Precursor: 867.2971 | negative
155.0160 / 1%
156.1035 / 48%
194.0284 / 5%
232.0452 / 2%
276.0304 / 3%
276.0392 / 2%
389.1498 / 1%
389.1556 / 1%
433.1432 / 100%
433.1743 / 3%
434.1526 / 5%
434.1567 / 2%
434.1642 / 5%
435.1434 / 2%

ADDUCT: [2M-H]-
NEUTRAL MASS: 434.1512
FORMULA: C21H26N2O6S
PRECURSOR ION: C42H51N4O12S2-
FRAGMENTS: 194.0284 C9H8NO2S-; 156.1035 C8H14NO2-
SMILES: C(CC(=O)O)C1CCCN(C(=O)CCc2ncc(-c3ccc(S(C)(=O)=O)cc3)o2)C1
NAME: 3-(1-{3-[5-(4-methanesulfonylphenyl)-1,3-oxazol-2-yl]propanoyl}piperidin-3-yl)propanoic acid
INSTRUMENT: Bruker timsTOF Pro 2
COLLISION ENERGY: 60 eV
CCS: 276.5
